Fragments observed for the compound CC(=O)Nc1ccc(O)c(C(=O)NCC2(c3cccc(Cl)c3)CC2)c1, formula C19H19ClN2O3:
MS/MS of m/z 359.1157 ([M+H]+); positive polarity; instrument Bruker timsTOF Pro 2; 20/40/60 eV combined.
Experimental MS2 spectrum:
Peak;Mass;Int. (%);Annotation
1;359.1164;13;C19H20ClN2O3+
2;195.0770;6;C9H11N2O3+
3;182.0734;48;C10H13ClN+
4;178.0501;100;C9H8NO3+
5;165.0468;6;C10H10Cl+
6;150.0554;5;C8H8NO2+
7;136.0401;6;C7H6NO2+
8;130.0780;14;C10H10+
9;129.0704;12;C10H9+
10;125.0157;13;C7H6Cl+
11;108.0448;21;C6H6NO+
12;80.0501;11;C5H6N+
